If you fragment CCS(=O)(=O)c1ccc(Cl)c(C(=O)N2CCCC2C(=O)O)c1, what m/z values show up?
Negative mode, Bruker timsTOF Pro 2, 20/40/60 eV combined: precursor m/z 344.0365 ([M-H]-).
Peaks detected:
344.036 1.00 <C14H15ClNO5S->
264.070 0.43 <C13H14NO3S->
235.031 0.20 <C11H9NO3S->
171.068 0.16
143.073 0.12
235.993 0.12 <C11H7ClNOS->
143.035 0.06
202.993 0.03 <C8H8ClO2S->
224.966 0.03
206.027 0.03
186.057 0.02 <C11H8NO2->
184.021 0.02
234.025 0.02 <C11H8NO3S->
Ion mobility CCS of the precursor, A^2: 169.7
